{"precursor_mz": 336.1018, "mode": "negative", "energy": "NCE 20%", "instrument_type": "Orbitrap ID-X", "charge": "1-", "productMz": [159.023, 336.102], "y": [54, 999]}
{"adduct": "[M-H]-", "formula": "C15H19N3O4S", "groups": "carboxylic acid; aniline nitrogen; sulfonamide; benzene ring; pyrazole", "smiles": "Cc1cnn(C)c1S(=O)(=O)Nc1ccc(CCCC(=O)O)cc1"}
